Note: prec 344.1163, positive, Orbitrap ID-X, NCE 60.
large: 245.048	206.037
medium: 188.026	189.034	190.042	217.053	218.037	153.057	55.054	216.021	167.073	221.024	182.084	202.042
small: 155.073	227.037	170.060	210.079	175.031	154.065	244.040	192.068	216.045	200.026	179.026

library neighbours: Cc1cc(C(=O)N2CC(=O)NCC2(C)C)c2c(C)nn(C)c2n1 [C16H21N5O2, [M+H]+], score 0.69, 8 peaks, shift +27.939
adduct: [M+H]+
candidate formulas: C18H18ClN3O2 (+0.8 ppm), C9H19F5N3O3P (+1.8 ppm), C16H14FN5O3 (+2.8 ppm), C9H22N5O5PS (+3.2 ppm), C8H19ClFN9OS (-4.5 ppm); 32 CHNOPSFCl formulas within 5 ppm
formula: C18H18ClN3O2
fragments: 245.048 C13H10ClN2O+; 218.037 C12H9ClNO+; 217.053 C12H10ClN2+; 190.042 C11H9ClN+; 188.026 C11H7ClN+
smiles: O=C(CNC(=O)c1cncc(-c2ccc(Cl)cc2)c1)NCC1CC1
